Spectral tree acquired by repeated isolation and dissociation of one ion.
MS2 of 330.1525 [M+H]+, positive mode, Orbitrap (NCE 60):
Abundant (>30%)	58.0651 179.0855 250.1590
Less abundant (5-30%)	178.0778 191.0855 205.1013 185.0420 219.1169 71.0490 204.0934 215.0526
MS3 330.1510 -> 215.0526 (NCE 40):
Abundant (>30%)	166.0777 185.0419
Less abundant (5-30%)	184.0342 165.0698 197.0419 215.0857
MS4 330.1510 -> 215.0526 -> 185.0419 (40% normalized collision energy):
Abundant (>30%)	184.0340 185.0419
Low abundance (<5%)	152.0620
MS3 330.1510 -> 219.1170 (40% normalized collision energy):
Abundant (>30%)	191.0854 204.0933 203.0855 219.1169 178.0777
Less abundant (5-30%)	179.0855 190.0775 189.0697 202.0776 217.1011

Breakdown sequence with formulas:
C19H24NO2S+ -(C6H13NO)-> C13H11OS+ -(CH2O)-> C12H9S+
C19H24NO2S+ -(C2H9NO2S)-> C17H15+
1. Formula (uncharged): C19H23NO2S
2. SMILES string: CN(C)CCCC1c2ccccc2-c2ccccc2CS1(=O)=O
